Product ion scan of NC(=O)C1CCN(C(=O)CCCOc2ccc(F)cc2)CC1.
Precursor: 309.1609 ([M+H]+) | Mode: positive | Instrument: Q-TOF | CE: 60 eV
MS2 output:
77.0396|8 84.0452|5[C4H6NO+] 84.0810|43[C5H10N+] 86.0601|5[C4H8NO+] 94.0660|32 95.0300|23[C6H4F+] 97.0449|10[C6H6F+] 110.0611|5 111.0258|5[C6H4FO+] 112.0762|100[C6H10NO+] 125.0405|17[C7H6FO+] 197.1288|6[C10H17N2O2+]
